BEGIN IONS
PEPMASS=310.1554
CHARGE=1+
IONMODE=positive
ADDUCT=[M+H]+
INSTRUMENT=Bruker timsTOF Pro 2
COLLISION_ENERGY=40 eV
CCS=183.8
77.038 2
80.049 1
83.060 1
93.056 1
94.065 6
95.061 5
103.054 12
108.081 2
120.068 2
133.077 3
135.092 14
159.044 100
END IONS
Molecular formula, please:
C18H19N3O2
Annotation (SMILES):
n1(C)cc(C2CCCN2C(=O)c2cc3cc(C)ccc3o2)cn1
